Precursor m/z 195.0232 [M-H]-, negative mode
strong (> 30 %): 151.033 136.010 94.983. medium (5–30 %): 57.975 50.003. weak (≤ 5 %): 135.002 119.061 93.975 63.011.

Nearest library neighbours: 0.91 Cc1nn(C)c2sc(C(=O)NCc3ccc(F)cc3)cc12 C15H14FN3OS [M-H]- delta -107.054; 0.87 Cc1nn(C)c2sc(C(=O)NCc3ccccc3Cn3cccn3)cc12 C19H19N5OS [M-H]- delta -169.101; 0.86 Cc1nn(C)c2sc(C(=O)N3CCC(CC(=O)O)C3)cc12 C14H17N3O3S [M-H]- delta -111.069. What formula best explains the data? C8H8N2O2S. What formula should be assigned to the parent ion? C8H7N2O2S-. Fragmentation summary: 151.033 C7H7N2S-, 136.010 C6H4N2S-, 135.002 C6H3N2S-. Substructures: carboxylic acid, thiophene, pyrazole. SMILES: Cc1nn(C)c2sc(C(=O)O)cc12. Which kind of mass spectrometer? Orbitrap ID-X, MSn scans merged into one pseudo-MS2. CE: NCE 15/20/40/60 merged.
